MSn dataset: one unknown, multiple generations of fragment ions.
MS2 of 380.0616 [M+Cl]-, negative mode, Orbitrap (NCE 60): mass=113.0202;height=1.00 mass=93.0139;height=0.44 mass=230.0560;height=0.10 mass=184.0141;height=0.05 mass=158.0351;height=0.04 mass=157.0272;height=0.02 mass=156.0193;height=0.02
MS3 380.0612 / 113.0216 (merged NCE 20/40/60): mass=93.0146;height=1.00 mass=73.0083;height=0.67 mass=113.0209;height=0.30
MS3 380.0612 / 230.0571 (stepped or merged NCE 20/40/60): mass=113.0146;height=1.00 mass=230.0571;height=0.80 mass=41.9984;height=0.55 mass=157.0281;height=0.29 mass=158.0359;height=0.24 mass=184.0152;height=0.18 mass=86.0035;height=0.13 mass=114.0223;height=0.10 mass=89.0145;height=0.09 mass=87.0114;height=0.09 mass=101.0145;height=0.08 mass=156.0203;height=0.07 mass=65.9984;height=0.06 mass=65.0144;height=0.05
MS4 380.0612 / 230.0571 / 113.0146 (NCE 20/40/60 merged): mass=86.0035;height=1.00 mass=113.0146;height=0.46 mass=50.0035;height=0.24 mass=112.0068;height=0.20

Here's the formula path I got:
C17H13ClF2N3O3-, minus C11H10ClN3O3 gives C6H3F2-
C17H13ClF2N3O3-, minus C6H5ClF2 gives C11H8N3O3-, minus C4H7NO3 gives C7HN2-
formula: C17H13F2N3O3
smiles: CCOC(=O)c1cnn2ccc(NC(=O)c3c(F)cccc3F)cc12
